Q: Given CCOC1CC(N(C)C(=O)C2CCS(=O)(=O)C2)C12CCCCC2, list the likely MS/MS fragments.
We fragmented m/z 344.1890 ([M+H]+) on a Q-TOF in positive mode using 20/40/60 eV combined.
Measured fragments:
121.1015;100.0|93.0701;54.5|344.1900;54.4|167.1435;53.6|79.0544;51.0|77.0388;24.1|85.0650;22.9|67.0547;12.3|81.0701;11.8|298.1476;10.0|91.0545;9.9|178.0538;9.2|95.0858;8.3|152.1438;6.1|139.1122;4.9|123.1166;3.9|190.0535;3.4|140.1085;2.1|105.0696;2.1
Collision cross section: 184.2
